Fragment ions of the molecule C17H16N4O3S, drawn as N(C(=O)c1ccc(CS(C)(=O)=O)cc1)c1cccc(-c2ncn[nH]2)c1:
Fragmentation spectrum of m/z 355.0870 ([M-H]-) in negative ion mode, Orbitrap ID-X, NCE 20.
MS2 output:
# >30%
355.0887
# 5-30%
276.1028,291.1264
